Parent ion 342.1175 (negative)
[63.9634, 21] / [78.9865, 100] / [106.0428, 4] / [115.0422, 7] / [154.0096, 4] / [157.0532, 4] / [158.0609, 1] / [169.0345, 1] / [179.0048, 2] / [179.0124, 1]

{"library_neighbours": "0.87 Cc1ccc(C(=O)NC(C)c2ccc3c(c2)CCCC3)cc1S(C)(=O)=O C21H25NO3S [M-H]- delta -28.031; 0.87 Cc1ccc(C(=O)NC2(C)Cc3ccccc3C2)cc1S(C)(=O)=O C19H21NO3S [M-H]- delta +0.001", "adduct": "[M-H]-", "neutral_mass": "343.1242", "formula": "C19H21NO3S", "precursor_ion": "C19H20NO3S-", "fragments": "157.0532 C10H7NO-; 154.0096 C7H6O2S-; 78.9865 CH3O2S-; 63.9634 O2S-", "smiles": "Cc1ccc(S(C)(=O)=O)cc1C(=O)NC1(C)Cc2ccccc2C1", "instrument": "Bruker timsTOF Pro 2", "collision_energy": "60 eV", "ccs": "188.5"}
